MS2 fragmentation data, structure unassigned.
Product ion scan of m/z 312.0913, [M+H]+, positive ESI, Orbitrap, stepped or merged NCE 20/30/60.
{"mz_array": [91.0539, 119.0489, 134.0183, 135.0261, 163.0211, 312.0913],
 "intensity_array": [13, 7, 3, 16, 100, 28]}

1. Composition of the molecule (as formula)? C15H13N5OS
2. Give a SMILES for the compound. Cc1cc(NCc2cc(-c3ccco3)cs2)n2ncnc2n1
